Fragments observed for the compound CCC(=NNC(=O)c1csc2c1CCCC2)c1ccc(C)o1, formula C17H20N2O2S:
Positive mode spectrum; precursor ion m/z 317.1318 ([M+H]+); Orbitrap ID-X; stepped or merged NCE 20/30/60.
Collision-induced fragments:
(53.0383 12),
(56.0493 6),
(78.0335 7),
(91.0540 6),
(96.0441 24),
(97.0104 6),
(108.0442 15),
(109.0646 8),
(121.0647 7),
(136.0756 57),
(137.0418 10),
(165.0368 79),
(179.0816 12),
(180.0479 5),
(235.0902 6),
(317.1323 100)
